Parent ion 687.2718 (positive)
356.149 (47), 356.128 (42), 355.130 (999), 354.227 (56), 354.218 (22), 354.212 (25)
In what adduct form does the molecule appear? [2M+Na]+
From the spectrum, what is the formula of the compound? C17H21ClN4O
MS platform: Bruker timsTOF Pro 2
Collision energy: 40 eV
CCS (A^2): 254.8
